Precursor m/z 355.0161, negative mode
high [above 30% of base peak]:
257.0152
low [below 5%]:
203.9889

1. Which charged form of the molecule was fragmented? [M-H]-
2. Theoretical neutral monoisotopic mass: 356.0234
3. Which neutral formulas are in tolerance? C14H13ClN2O5S (0.0 ppm), C17H9ClF4O2 (+1.8 ppm), C10H17ClF3O4PS (+2.2 ppm), C10H11F6O5P (-4.1 ppm), C18H10FO5P (-4.5 ppm); 84 CHNOPSFCl formulas within 5 ppm
4. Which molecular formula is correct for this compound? C14H13ClN2O5S
5. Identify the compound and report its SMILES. Cc1cc(Cl)ccc1S(=O)(=O)N1CCc2onc(C(=O)O)c2C1
6. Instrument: Orbitrap ID-X
7. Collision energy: 15% (normalized)
